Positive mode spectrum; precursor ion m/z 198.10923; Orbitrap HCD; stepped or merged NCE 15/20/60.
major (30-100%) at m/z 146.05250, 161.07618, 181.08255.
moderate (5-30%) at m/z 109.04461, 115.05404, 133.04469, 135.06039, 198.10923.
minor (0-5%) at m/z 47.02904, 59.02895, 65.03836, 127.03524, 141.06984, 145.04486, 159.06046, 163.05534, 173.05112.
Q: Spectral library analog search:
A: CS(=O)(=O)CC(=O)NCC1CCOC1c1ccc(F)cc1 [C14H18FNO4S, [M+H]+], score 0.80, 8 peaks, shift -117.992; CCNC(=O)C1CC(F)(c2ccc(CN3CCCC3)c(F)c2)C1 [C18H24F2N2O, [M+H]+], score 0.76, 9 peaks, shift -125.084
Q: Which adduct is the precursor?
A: [M+H]+
Q: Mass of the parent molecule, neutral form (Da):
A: 197.1016
Q: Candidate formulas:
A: C11H13F2N (+1.8 ppm), C5H15N3O5 (+4.0 ppm), C8H14F3NO (-4.0 ppm); 4 CHNOPSFCl formulas within 5 ppm
Q: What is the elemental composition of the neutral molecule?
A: C11H13F2N
Q: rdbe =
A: 5
Q: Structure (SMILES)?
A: NCC(=CF)CCc1ccc(F)cc1
Q: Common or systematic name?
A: Mofegiline
